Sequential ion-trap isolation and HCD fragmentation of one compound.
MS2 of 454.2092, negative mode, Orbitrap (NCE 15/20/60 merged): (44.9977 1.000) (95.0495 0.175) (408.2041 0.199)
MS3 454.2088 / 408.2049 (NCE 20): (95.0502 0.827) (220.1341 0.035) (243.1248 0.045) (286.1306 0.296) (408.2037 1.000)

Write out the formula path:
C23H28N5O5-, minus CH2O2 gives C22H26N5O3-
In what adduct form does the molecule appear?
[M+HCOO]-
Elemental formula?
C22H27N5O3
2D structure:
Cc1noc(-c2ccc(N3CCCC(C(=O)NC(C)CCc4ccco4)C3)nc2)n1
